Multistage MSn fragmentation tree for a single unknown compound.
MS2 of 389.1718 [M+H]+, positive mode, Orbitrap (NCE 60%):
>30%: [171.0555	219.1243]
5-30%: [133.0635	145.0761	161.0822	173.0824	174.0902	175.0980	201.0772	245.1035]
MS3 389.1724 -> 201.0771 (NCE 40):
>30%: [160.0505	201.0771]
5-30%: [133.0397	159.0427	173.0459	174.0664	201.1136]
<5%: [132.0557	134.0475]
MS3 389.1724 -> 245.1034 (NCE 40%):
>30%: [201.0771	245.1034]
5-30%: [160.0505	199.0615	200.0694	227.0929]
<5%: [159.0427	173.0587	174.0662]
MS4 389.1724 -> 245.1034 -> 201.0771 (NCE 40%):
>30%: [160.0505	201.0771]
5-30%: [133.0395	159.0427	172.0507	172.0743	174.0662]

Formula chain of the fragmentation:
C21H21N6O2+ -(C11H12N2O)-> C10H9N4O+
C21H21N6O2+ -(C9H8N2)-> C12H13N4O2+ -(C2H4O)-> C10H9N4O+
State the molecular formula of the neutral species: C21H20N6O2. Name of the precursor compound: N-[2-(morpholin-4-yl)-1H-1,3-benzodiazol-5-yl]-3-phenyl-1H-pyrazole-4-carboxamide. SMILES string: O=C(Nc1ccc2nc(N3CCOCC3)[nH]c2c1)c1cn[nH]c1-c1ccccc1.
